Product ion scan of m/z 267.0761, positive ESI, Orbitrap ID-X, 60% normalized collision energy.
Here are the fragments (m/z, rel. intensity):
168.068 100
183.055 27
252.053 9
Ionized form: [M+H]+
What's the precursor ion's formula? C15H11N2O3+
Which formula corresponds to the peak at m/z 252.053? C14H8N2O3+
Q: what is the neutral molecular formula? C15H10N2O3
Natural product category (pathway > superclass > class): Alkaloids; Tryptophan alkaloids
Write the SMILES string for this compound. c12ccnc3c(OC)c(O)c(=O)n(c4ccccc14)c32
Assigned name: Nigakinone
Organisms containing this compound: Picrasma quassioides, Quassia amara, Picrasma excelsa
